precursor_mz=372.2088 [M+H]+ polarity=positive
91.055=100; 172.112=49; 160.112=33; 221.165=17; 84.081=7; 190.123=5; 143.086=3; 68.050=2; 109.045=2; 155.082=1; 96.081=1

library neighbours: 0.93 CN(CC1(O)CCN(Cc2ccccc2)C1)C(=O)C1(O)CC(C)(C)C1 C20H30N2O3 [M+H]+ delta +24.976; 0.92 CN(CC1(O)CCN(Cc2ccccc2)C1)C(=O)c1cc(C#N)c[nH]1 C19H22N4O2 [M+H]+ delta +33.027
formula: C21H26FN3O2
fragments: 221.165 C13H21N2O+, 190.123 C12H16NO+, 172.112 C12H14N+, 160.112 C11H14N+, 91.055 C7H7+, 84.081 C5H10N+
diagnostic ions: 91.055 = benzyl/tropylium
groups: alcohol; tertiary amine; urea; benzene ring; pyrrolidine; aryl fluoride
smiles: C(=O)(NCc1cccc(F)c1)N(C)CC1(O)CCN(Cc2ccccc2)C1
instrument: Bruker timsTOF Pro 2
collision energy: 40 eV
ccs: 184.8
